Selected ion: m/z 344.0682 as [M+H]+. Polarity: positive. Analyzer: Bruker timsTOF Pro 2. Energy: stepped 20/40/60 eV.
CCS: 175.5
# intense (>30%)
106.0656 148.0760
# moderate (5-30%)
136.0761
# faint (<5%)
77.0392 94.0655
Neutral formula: C14H12F3N3O2S. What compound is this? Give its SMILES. CC(=O)Nc1ccc(CNC(=O)c2scnc2C(F)(F)F)cc1.
